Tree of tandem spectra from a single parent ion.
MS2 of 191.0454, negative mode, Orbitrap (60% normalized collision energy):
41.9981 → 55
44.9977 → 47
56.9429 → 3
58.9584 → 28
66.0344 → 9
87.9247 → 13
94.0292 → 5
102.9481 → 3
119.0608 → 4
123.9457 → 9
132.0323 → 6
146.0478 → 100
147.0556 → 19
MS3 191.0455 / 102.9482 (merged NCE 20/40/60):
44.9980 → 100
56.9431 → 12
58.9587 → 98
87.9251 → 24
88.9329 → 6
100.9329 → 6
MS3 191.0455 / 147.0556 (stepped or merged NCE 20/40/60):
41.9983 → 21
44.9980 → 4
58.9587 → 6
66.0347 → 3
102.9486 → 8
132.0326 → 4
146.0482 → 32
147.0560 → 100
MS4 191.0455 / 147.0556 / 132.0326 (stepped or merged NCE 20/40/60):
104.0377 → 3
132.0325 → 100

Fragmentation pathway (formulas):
C9H7N2O3-, minus CO2 gives C8H7N2O-, minus CH3 gives C7H4N2O-
Question: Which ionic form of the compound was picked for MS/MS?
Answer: [M-H]-
Question: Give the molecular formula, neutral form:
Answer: C9H8N2O3
Question: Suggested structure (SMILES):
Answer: C(C(=O)O)c1ccc2[nH]c(=O)[nH]c2c1
